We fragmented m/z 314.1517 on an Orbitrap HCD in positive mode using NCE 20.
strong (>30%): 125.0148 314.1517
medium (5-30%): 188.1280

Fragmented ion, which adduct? [M+H]+. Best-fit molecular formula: C16H24ClNO3. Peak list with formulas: 188.1280 C9H18NO3+; 125.0148 C7H6Cl+. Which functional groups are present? alcohol; tertiary amine; benzene ring; morpholine; aryl chloride. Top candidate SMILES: CC1CN(CC(O)COCc2ccc(Cl)cc2)CC(C)O1.
